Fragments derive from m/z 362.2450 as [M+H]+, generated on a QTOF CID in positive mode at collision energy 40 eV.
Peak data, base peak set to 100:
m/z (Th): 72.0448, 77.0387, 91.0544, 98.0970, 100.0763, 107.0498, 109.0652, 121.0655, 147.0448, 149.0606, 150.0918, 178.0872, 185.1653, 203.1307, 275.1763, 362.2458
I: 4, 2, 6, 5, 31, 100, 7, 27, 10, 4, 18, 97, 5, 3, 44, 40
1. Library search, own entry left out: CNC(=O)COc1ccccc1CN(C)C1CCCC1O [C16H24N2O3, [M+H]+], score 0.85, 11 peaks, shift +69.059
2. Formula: C20H31N3O3
3. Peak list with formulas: 275.1763 C16H23N2O2+, 178.0872 C10H12NO2+, 107.0498 C7H7O+
4. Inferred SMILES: CNC(=O)COc1ccccc1CN1CCCC(CN2CCOCC2)C1
